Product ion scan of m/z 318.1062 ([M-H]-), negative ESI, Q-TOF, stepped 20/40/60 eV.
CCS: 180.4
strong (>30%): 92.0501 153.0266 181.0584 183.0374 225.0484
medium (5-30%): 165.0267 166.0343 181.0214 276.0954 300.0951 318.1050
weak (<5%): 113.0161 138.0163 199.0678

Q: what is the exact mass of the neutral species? 319.1132. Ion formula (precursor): C16H14F2N3O2-. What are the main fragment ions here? 225.0484 C10H7F2N2O2-; 183.0374 C8H5F2N2O-; 181.0584 C9H7F2N2-; 153.0266 C7H3F2N2-; 92.0501 C6H6N-. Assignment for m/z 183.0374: C8H5F2N2O-. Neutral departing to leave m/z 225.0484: C6H7N. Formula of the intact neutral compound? C16H15F2N3O2. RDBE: 10. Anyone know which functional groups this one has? amide, aniline nitrogen, benzene ring, aryl fluoride. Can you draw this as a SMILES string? c1ccccc1NC(=O)CNc1cc(F)c(F)cc1NC(C)=O.
